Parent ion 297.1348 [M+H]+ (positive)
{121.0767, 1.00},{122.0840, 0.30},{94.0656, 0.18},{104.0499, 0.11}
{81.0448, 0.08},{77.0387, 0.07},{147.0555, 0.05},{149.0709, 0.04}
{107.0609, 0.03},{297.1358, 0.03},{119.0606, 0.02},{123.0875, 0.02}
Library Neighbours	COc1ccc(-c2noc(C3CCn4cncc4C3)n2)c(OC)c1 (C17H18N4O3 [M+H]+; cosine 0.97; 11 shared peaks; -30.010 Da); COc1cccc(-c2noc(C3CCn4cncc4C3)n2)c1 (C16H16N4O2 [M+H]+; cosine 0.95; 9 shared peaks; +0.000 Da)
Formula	C16H16N4O2
Diagnostic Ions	77.0387 = phenyl
Smiles	COc1ccc(-c2noc(C3CCn4cncc4C3)n2)cc1
Instrument	Bruker timsTOF Pro 2
Collision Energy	40 eV
Ccs	176.6
